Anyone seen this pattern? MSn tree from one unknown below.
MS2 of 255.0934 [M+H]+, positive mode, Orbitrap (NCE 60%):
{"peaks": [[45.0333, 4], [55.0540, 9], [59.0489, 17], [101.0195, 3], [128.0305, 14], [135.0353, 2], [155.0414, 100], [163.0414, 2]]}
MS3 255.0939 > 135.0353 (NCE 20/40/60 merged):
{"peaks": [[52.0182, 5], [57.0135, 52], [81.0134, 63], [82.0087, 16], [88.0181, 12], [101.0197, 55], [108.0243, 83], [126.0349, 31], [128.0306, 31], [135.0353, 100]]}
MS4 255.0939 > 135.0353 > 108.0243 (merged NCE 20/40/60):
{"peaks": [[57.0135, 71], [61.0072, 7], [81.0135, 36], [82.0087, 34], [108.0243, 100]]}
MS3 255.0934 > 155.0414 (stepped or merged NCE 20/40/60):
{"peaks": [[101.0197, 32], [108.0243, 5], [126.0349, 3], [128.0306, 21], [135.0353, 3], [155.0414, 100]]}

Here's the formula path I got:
C12H13F2N2O2+ -(C5H9FO2)-> C7H4FN2+ -(CHN)-> C6H3FN+
C12H13F2N2O2+ -(C5H8O2)-> C7H5F2N2+
formula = C12H12F2N2O2
smiles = CC(C)C(C(=O)O)n1cnc2cc(F)c(F)cc21
